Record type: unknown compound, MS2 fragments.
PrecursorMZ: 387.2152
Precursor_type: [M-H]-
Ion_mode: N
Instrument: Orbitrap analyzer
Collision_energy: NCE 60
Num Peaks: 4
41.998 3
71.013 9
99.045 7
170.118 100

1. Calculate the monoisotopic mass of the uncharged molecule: 388.2223
2. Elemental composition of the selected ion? C19H27N6O3-
3. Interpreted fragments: 170.118 C9H16NO2-; 99.045 C5H7O2-; 71.013 C3H3O2-
4. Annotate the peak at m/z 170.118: C9H16NO2-
5. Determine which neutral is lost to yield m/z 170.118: C10H11N5O
6. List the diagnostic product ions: 41.998 = cyanate
7. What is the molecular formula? C19H28N6O3
8. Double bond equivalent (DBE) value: 9
9. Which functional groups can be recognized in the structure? carboxylic acid, urea, imidazole
10. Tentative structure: CC(NC(=O)NC(c1nccn1C)c1nccn1C)C1CC(C(=O)O)C1(C)C
